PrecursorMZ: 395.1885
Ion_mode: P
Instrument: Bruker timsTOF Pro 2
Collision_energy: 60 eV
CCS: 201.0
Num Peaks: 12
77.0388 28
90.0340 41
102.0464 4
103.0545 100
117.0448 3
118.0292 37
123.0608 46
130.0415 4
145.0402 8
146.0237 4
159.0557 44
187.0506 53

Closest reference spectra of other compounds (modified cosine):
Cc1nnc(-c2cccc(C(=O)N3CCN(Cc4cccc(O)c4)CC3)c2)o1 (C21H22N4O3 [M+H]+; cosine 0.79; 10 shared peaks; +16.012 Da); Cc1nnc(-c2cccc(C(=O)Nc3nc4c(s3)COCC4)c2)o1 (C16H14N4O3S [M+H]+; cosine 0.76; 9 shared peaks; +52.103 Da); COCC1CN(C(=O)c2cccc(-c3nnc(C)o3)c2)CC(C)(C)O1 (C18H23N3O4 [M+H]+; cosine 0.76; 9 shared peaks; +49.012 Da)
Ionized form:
[M+H]+
MolecularFormula:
C22H23FN4O2
Report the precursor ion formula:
C22H24FN4O2+
Main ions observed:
187.0506 C10H7N2O2+; 159.0557 C9H7N2O+; 145.0402 C8H5N2O+; 123.0608 C8H8F+; 118.0292 C7H4NO+; 103.0545 C8H7+; 90.0340 C6H4N+; 77.0388 C6H5+
Structure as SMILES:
Cc1nnc(-c2cccc(C(=O)N3CCN(C(C)c4cccc(F)c4)CC3)c2)o1
